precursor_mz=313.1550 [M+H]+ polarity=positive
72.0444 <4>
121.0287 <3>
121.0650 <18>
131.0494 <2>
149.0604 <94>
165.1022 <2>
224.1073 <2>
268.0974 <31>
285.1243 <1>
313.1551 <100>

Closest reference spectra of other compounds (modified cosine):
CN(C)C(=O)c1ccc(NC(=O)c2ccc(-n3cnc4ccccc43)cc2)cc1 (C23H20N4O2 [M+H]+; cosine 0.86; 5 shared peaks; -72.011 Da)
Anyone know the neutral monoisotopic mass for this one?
312.1474
Candidate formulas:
C18H20N2O3 (+1.1 ppm), C16H22F2N2S (+1.8 ppm), C13H26FO5P (-7.9 ppm); 37 CHNOPSFCl formulas within 10 ppm
Formula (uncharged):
C18H20N2O3
Substructures:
amide, benzene ring
Which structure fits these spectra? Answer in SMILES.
c1ccc(OCC)c(C(=O)Nc2ccc(C(=O)N(C)C)cc2)c1
MS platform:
Bruker timsTOF Pro 2
Which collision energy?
20 eV
Collision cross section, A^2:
180.0
